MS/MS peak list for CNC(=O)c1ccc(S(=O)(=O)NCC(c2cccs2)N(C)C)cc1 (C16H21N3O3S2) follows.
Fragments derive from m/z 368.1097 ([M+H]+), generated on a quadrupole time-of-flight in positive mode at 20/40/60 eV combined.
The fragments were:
125.0298[100]; 323.0530[67]; 103.0181[42]; 124.0220[33]; 97.0110[31]; 134.0604[27]; 80.0497[24]; 106.0656[12]; 75.0232[8]; 325.0501[8]; 127.0256[5]; 368.1106[4]
Ion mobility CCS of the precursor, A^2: 189.2
